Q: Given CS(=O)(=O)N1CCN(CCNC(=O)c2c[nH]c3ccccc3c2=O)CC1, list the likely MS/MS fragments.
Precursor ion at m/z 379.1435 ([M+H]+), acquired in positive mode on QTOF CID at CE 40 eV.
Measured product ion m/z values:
strong (>30%): 172.040 [C10H6NO2+] 215.082 [C12H11N2O2+]
medium (5-30%): 171.056 [C10H7N2O+] 191.086
